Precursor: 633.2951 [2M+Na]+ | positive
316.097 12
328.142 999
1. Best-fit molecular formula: C19H19N3O
2. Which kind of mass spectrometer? Bruker timsTOF Pro 2
3. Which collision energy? 40 eV
4. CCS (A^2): 247.8
